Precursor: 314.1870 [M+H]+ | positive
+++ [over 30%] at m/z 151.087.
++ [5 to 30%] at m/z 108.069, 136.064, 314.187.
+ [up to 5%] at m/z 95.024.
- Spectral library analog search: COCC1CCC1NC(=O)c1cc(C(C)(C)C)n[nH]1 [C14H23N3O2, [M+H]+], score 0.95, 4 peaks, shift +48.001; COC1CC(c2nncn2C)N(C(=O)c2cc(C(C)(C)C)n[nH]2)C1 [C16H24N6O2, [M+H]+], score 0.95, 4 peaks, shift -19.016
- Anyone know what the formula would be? C18H23N3O2
- Connectivity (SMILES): Cc1ccc2c(c1)OC(C)CN2C(=O)c1cc(C(C)(C)C)n[nH]1
- Instrument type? Bruker timsTOF Pro 2
- Energy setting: 20/40/60 eV combined
- Collision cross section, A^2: 176.1
